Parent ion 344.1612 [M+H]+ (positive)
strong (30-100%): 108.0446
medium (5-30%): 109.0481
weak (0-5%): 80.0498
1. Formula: C18H21N3O4
2. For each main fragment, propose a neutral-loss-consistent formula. 108.0446 C6H6NO+
3. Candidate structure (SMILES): COc1cc(OC)cc(N2CCC(NC(=O)c3cc[nH]c3C)C2=O)c1
4. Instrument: Bruker timsTOF Pro 2
5. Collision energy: 40 eV
6. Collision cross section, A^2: 188.0
